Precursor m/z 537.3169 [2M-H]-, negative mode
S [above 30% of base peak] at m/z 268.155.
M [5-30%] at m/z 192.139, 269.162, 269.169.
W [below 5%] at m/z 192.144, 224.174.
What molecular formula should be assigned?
C14H23NO4
Putative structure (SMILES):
COCC1(C(=O)O)CCN(C(=O)C2(C)CCCC2)C1
Instrument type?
Bruker timsTOF Pro 2
CE:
stepped 20/40/60 eV
Collision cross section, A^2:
234.4
